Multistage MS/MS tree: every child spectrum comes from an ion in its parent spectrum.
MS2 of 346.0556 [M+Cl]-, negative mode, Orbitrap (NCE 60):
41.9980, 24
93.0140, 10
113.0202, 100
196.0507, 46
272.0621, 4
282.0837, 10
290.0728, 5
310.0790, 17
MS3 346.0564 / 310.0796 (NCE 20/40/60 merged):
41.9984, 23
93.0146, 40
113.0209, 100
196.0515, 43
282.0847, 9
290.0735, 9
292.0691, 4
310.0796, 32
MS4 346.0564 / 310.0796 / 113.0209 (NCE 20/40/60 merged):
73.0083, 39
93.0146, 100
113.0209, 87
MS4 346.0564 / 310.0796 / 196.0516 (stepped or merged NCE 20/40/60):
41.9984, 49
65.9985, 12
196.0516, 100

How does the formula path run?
C17H11ClF2N3O-, minus ClH gives C17H10F2N3O-, minus C11H7N3O gives C6H3F2-
C17H11ClF2N3O-, minus ClH gives C17H10F2N3O-, minus C6H4F2 gives C11H6N3O-
Neutral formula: C17H11F2N3O. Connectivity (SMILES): c1cc(C(=O)Nc2cnc(-c3ccccc3)nc2)cc(F)c1F.
